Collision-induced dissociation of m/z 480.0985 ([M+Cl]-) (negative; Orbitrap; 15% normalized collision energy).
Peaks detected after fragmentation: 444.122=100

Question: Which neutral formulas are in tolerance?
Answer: C23H24ClNO6 (-0.3 ppm), C16H23F4N3O5S (-0.8 ppm), C18H27ClF3NO4S (-2.3 ppm), C15H21F5N5O3P (-2.5 ppm), C21H23N3O6S (-3.7 ppm); 123 CHNOPSFCl formulas within 5 ppm
Question: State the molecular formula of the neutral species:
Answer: C23H24ClNO6
Question: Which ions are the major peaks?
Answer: 444.122 C23H23ClNO6-
Question: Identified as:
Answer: [2-chloro-4-(1,8-dioxo-1,2,3,4,5,6,7,8,9,10-decahydro-9-acridinyl)-6-ethoxyphenoxy]acetic acid
Question: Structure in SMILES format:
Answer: CCOc1cc(C2C3=C(CCCC3=O)NC3=C2C(=O)CCC3)cc(Cl)c1OCC(=O)O
